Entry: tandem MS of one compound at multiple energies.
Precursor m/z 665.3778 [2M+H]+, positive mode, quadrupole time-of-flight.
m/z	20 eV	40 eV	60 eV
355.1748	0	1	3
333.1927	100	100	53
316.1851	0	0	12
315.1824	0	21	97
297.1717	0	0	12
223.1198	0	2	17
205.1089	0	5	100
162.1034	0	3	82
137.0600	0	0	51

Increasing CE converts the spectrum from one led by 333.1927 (C17H25N4O3+) to one led by 205.1089 (C10H13N4O+).
Candidate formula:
C17H24N4O3
In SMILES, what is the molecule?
CCc1oc(C(=O)NCC2CC(c3nncn3C)CC2O)cc1C
